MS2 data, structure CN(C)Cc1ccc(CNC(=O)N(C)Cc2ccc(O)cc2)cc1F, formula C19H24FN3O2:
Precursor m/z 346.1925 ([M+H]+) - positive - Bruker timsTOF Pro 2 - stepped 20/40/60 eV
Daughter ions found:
107.0497[100]
195.0935[86]
346.1931[37]
138.0720[34]
109.0453[33]
301.1351[21]
118.0655[9]
Collision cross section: 172.1
